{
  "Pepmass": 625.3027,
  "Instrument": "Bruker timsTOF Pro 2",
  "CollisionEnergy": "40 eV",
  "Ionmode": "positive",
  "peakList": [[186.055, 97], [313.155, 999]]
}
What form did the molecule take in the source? [2M+H]+. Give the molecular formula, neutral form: C18H20N2O3. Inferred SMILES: Cc1ccc(-c2ocnc2C(=O)N2CCC3(CCOC3)C2)cc1.
